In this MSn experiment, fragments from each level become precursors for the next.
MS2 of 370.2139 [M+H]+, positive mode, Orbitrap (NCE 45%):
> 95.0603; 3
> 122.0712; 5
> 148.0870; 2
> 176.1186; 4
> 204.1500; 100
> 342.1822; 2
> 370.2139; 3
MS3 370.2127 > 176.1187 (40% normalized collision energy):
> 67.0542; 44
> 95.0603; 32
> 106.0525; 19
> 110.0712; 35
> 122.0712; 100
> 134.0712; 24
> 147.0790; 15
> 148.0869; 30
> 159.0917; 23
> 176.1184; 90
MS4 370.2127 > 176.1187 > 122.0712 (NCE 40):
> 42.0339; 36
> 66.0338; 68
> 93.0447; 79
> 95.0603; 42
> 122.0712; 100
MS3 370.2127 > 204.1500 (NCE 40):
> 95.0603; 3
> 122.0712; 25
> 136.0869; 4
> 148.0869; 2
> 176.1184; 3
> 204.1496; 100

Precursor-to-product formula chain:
C21H28N3O3+ -(C11H14O3)-> C10H14N3+ -(C4H6)-> C6H8N3+
C21H28N3O3+ -(C9H10O3)-> C12H18N3+
formula: C21H27N3O3
smiles: CCOC(=O)c1ccc(OCCC2CCN(c3ccc(C)nn3)CC2)cc1
name: Pirodavir
